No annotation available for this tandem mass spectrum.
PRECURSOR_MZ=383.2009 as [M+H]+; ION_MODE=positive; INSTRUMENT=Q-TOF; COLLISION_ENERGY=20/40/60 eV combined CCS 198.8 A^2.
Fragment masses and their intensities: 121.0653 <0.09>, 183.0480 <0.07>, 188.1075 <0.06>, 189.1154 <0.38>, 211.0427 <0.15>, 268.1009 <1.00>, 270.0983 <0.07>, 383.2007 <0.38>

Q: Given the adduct [M+H]+, what is the neutral mass? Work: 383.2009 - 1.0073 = 382.1936 Da.
Within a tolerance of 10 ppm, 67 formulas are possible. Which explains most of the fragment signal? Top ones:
C17H24F2N6O2 +1.9 ppm, 96%
C19H30N2O4S +2.6 ppm, 96%
C20H23FN6O +4.9 ppm, 96%
Fragment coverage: C19H30N2O4S equals C17H24F2N6O2. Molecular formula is C19H30N2O4S (+2.6 ppm, RDBE 6).
Sub-formulas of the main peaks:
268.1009 C13H18NO3S+, loss of C6H13NO
211.0427 C10H11O3S+, loss of C9H20N2O
189.1154 C12H15NO+, loss of C7H16NO3S
188.1075 C12H14NO+, loss of C7H17NO3S
183.0480 C9H11O2S+, loss of C10H20N2O2
Parts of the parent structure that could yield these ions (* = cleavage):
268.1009 *CCN(C)C(=O)c1cc(S(C)(=O)=O)cc(C)c1C
211.0427 *C(=O)c1cc(S(C)(=O)=O)cc(C)c1C
189.1154 *CCN(C)C(=O)c1cc(*)cc(C)c1C
188.1075 *CCN(C)C(=O)c1cc(*)cc(C)c1C
Spectrum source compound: c1(C)c(C)cc(S(C)(=O)=O)cc1C(=O)N(C)CCN1CC(C)OC(C)C1, C19H30N2O4S.
